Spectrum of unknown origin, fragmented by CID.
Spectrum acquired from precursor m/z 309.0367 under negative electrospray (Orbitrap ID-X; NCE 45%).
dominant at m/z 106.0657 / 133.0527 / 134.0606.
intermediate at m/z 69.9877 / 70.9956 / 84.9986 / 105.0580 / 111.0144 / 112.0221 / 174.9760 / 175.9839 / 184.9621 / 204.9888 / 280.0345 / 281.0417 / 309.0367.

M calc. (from [M-H]-): 309.0367 + 1.0073 = 310.0440 Da
Exam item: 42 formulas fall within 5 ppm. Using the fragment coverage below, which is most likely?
C8H15ClN6OS2 +0.8 ppm, 88%
C13H14N2O3S2 -2.0 ppm, 96%
C11H8F2N6OS -2.8 ppm, 90%
Alternative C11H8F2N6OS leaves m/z 174.9760 unexplained; C13H14N2O3S2 annotates it as C5H5NO2S2-.
Highest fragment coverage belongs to C13H14N2O3S2, which deviates by -2.0 ppm and has RDBE 8.
Fragment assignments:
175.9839 C5H6NO2S2-, loss of C8H7NO
134.0606 C8H8NO-, loss of C5H5NO2S2
133.0527 C8H7NO-, loss of C5H6NO2S2
112.0221 C5H6NS-, loss of C8H7NO3S
106.0657 C7H8N-, loss of C6H5NO3S2
So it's Cc1nc(C)sc1S(=O)(=O)Nc1ccc2c(c1)COC2, which fits C13H14N2O3S2.
